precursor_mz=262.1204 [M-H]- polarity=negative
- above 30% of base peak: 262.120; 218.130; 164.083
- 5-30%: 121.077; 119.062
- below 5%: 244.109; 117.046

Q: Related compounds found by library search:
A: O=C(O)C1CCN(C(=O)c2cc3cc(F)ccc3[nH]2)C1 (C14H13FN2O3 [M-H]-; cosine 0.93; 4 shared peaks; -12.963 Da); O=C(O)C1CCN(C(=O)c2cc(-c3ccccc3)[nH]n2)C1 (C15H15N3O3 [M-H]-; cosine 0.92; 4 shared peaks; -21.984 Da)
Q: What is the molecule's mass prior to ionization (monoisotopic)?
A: 263.1270
Q: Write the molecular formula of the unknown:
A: C13H17N3O3
Q: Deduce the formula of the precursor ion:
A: C13H16N3O3-
Q: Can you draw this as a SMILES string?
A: O=C(O)C1CCN(C(=O)c2n[nH]c3c2CCCC3)C1
Q: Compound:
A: 1-(4,5,6,7-tetrahydro-1H-indazole-3-carbonyl)pyrrolidine-3-carboxylic acid
Q: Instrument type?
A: Bruker timsTOF Pro 2
Q: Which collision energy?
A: stepped 20/40/60 eV
